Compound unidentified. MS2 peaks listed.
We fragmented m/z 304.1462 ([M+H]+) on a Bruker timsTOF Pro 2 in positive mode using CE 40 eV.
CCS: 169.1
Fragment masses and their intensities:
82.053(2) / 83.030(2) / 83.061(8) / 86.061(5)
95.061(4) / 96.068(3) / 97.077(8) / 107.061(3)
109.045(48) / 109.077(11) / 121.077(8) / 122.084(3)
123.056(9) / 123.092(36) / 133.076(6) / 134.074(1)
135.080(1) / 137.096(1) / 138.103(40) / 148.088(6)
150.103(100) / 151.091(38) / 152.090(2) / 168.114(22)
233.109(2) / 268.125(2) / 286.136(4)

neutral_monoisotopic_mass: 303.1383
Molecular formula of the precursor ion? C16H19FN3O2+
Fragmentation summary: 133.076 C8H9N2+; 123.092 C7H11N2+; 109.045 C7H6F+; 97.077 C5H9N2+; 83.061 C4H7N2+
What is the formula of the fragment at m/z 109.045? C7H6F+
Which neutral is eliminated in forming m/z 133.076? C8H10FNO2
Fingerprint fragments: 109.045 = fluorobenzyl
Determine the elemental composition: C16H18FN3O2
What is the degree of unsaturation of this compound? 9
Present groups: amide; benzene ring; imidazole; aryl fluoride
Report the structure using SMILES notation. Cn1ccnc1C1OCCC1NC(=O)Cc1ccc(F)cc1
